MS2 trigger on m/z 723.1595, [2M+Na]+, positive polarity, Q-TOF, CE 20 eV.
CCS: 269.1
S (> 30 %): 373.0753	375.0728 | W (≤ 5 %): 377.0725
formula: C17H19ClN2O2S
